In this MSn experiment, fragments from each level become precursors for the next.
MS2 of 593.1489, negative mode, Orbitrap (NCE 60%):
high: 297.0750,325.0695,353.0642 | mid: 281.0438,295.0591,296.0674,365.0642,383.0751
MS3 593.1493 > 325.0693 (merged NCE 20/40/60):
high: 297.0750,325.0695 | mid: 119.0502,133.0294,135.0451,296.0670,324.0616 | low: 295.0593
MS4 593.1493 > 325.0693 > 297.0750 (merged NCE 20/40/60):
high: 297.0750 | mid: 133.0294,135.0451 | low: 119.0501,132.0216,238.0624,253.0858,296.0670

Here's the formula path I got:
C27H29O15- -(C9H16O9)-> C18H13O6- -(CO)-> C17H13O5-
adduct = [M-H]-
formula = C27H30O15
class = Isoflavonoids / Isoflavonoid C-glycosides
name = Paniculatin
smiles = O=c1c(-c2ccc(O)cc2)coc2c(C3OC(CO)C(O)C(O)C3O)c(O)c(C3OC(CO)C(O)C(O)C3O)c(O)c12
main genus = Murraya
